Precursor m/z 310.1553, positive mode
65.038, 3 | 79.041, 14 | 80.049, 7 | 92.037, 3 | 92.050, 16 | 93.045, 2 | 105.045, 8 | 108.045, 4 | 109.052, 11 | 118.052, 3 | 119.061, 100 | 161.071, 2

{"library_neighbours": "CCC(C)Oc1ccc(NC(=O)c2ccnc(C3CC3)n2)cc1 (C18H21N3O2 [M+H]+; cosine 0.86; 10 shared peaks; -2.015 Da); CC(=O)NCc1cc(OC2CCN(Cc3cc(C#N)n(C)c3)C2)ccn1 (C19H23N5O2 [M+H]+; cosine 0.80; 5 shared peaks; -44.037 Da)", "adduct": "[M+H]+", "formula": "C18H19N3O2", "fragments": "119.061 C7H7N2+, 109.052 C6H7NO+, 108.045 C6H6NO+, 105.045 C6H5N2+, 92.050 C6H6N+, 80.049 C5H6N+, 79.041 C5H5N+", "smiles": "O=C(Nc1ccc(OCC2CC2)cc1)c1ccnc(C2CC2)n1", "instrument": "Bruker timsTOF Pro 2", "collision_energy": "60 eV", "ccs": "189.6"}
